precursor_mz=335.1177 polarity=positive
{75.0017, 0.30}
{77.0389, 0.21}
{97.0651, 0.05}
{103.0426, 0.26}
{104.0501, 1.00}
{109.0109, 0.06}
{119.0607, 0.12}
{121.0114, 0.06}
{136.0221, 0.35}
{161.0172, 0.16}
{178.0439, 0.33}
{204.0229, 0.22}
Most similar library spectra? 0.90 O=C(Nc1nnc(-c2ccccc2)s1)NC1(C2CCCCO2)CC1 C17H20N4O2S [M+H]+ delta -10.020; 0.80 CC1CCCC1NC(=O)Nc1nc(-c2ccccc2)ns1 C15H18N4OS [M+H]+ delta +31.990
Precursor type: [M+H]+
Which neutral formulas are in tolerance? C15H18N4O3S (+1.4 ppm), C10H19ClN8OS (+3.9 ppm), C14H23ClN2O3S (-4.1 ppm); 77 CHNOPSFCl formulas within 10 ppm
Molecular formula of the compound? C15H18N4O3S
Any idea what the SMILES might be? O=C(NCC1(O)CCOCC1)Nc1nnc(-c2ccccc2)s1
Assigned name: 1-[(4-hydroxyoxan-4-yl)methyl]-3-(5-phenyl-1,3,4-thiadiazol-2-yl)urea
Instrument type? Bruker timsTOF Pro 2
Which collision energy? 60 eV
CCS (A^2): 179.9
